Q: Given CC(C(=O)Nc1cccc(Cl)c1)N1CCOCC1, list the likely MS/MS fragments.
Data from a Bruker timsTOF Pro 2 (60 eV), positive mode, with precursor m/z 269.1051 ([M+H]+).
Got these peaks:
(114.0919,1000),
(70.0654,254),
(84.0809,126),
(86.0970,42),
(68.0499,26)
Ion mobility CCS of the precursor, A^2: 164.4
